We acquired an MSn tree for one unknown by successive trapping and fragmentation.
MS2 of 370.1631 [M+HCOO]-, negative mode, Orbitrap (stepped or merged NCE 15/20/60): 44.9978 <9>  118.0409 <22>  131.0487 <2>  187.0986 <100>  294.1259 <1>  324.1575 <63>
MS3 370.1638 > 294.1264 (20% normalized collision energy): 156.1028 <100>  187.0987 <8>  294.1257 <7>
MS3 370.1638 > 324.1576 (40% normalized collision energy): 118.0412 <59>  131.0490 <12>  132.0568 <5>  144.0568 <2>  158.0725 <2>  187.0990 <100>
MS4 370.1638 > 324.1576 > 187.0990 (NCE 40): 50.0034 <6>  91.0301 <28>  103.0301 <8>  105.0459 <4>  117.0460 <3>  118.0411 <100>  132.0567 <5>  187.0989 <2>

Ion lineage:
C17H20N7O3- -(CH2O2)-> C16H18N7O- -(C6H7N3O)-> C10H11N4-
Q: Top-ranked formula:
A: C16H19N7O
Q: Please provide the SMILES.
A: CCn1cc(NC(=O)N2CCN(c3ccc(C#N)cn3)CC2)cn1
Q: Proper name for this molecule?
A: 4-(5-cyanopyridin-2-yl)-N-(1-ethyl-1H-pyrazol-4-yl)piperazine-1-carboxamide
